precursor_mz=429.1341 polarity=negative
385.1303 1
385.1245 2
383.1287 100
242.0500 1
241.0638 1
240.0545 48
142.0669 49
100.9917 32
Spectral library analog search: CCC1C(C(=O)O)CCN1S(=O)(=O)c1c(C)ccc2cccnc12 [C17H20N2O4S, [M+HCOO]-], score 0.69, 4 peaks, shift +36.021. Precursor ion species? [M+HCOO]-. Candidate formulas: C20H21ClN4O2 (+1.5 ppm), C13H23F2N4O5P (-3.9 ppm), C15H21ClF4N4O (+4.9 ppm), C14H25ClF4O5 (+8.4 ppm), C10H25ClN10S2 (-9.0 ppm); 128 CHNOPSFCl formulas within 10 ppm. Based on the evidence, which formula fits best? C20H21ClN4O2. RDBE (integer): 12. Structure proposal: O=C(Cc1ccc2cccnc2c1)NC1CC(Cn2cc(Cl)cn2)CC1O. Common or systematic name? rac-N-[(1R,2R)-4-[(4-chloro-1H-pyrazol-1-yl)methyl]-2-hydroxycyclopentyl]-2-(quinolin-7-yl)acetamide. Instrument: Bruker timsTOF Pro 2. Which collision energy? 20/40/60 eV combined. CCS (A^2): 205.9.
